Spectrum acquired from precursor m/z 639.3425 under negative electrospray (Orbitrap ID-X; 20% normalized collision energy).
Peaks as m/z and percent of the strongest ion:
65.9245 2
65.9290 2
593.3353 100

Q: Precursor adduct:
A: [M+HCOO]-
Q: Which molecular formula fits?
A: C31H43FN8O3
Q: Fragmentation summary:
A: 593.3353 C31H42FN8O3-
Q: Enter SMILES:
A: NCCOCCOCCNC(=O)Cc1ccc(Nc2nc(NCc3ccc(F)cc3)nc(NCC3CCCCC3)n2)cc1
Q: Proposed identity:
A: AP-III-a4
